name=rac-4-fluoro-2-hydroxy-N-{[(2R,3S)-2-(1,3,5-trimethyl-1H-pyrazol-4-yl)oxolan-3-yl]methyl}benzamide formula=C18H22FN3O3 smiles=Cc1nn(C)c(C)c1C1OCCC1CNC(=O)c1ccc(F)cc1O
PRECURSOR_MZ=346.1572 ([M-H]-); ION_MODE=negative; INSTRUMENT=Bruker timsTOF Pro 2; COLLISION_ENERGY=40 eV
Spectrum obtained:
- +++ [above 30% of base peak]: 111.0252, 346.1584
- ++ [5-30%]: 91.0193, 154.0305, 316.1466
- + [below 5%]: 136.0199, 167.0375
